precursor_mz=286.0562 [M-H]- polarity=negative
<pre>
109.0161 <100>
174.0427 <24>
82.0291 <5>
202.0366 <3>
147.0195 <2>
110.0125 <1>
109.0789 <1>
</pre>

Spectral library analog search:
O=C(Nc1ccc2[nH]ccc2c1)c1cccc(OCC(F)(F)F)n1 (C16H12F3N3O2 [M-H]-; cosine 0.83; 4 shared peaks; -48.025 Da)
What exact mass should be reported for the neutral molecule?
287.0630
What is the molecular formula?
C10H8F3N5O2
Precursor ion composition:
C10H7F3N5O2-
Can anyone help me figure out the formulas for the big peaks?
174.0427 C7H4N5O-; 109.0161 C3HN4O-
Suggested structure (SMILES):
O=C(Nc1nnc[nH]1)c1ccc(OCC(F)(F)F)nc1
MS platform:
Bruker timsTOF Pro 2
CE:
40 eV
Collision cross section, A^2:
158.4
